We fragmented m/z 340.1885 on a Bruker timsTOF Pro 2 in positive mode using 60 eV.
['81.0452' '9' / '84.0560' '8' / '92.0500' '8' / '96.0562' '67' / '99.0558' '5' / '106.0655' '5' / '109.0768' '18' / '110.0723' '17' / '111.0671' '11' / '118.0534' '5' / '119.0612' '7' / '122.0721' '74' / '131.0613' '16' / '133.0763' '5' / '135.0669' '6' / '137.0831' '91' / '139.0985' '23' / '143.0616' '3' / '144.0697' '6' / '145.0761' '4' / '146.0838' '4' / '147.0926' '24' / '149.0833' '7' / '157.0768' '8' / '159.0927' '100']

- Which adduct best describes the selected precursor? [M+H]+
- Formula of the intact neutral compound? C17H21N7O
- Assign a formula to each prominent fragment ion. 159.0927 C10H11N2+; 147.0926 C9H11N2+; 139.0985 C6H11N4+; 137.0831 C6H9N4+; 122.0721 C6H8N3+; 110.0723 C5H8N3+; 109.0768 C6H9N2+; 96.0562 C4H6N3+
- Annotated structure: Cc1nnc2n1CC(C(N)=O)N(CCc1nc3ccccc3n1C)C2
